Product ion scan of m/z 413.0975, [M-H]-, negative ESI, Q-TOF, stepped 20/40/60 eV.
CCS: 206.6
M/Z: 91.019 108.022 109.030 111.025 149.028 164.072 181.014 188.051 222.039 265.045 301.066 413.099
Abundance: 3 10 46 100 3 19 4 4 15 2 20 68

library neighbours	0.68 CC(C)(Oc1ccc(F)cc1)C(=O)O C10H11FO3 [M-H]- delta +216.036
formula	C21H19FN2O4S
precursor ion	C21H18FN2O4S-
fragments	301.066 C15H13N2O3S-, 222.039 C11H9FNOS-, 164.072 C9H10NO2-, 111.025 C6H4FO-, 108.022 C6H4O2-, 91.019 C6H3O-
smiles	O=C(Cc1csc(COc2ccc(F)cc2)n1)NCC1COc2ccccc2O1
